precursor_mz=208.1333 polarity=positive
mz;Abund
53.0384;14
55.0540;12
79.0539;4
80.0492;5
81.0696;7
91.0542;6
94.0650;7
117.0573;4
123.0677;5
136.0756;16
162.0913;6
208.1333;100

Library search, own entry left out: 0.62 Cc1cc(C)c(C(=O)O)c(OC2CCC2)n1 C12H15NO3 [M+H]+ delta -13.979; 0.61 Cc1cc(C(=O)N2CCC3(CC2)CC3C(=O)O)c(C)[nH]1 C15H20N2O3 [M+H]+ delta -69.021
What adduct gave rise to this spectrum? [M+H]+
Neutral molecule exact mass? 207.1259
What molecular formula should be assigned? C12H17NO2
Which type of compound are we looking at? Organoheterocyclic compounds > Pyridines and derivatives > Hydropyridines
Q: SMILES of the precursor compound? Cc1cc(C2CCCCC2)n(O)c(=O)c1
Common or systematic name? Ciclopirox
Instrument: Orbitrap ID-X, MSn scans merged into one pseudo-MS2
CE: merged NCE 20/40/45/60
